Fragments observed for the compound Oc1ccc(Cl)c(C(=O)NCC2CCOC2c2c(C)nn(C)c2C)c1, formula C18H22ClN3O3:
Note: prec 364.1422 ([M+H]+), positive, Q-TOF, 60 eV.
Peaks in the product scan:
Big peaks, > 30 %: [83.050 [C5H7O+], 99.000 [C5H4Cl+], 126.995 [C6H4ClO+], 154.990 [C7H4ClO2+]]
Mid-size peaks, 5–30 %: [72.984, 109.076 [C6H9N2+], 111.092 [C6H11N2+], 123.092 [C7H11N2+], 135.092 [C8H11N2+], 147.092 [C9H11N2+], 149.108 [C9H13N2+], 150.116 [C9H14N2+], 151.124 [C9H15N2+], 181.134 [C10H17N2O+]]
Small peaks, ≤ 5 %: [82.066 [C5H8N+], 94.066 [C6H8N+], 148.100 [C9H12N2+], 163.124 [C10H15N2+], 165.138 [C10H17N2+]]
Collision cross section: 181.4
